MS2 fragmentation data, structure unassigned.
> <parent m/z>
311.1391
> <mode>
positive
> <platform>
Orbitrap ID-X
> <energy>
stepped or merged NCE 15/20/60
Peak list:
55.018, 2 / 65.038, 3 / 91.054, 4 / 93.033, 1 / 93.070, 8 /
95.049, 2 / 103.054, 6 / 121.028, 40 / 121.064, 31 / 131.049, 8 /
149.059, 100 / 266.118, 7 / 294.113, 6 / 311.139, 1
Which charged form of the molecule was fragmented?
[M+H]+
Monoisotopic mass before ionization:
310.1317
Precursor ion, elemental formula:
C18H19N2O3+
Exercise: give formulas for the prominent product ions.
149.059 C9H9O2+; 131.049 C9H7O+; 121.064 C8H9O+; 121.028 C7H5O2+; 93.070 C7H9+
Calculated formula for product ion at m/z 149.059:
C9H9O2+
From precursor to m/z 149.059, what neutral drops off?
C9H10N2O
What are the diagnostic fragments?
91.054 = benzyl/tropylium
From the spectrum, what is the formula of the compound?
C18H18N2O3
Ring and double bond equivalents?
11
Which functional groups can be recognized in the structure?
amide, benzene ring
Predicted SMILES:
CCOc1ccccc1C(=O)N1c2ccccc2CC1C(N)=O
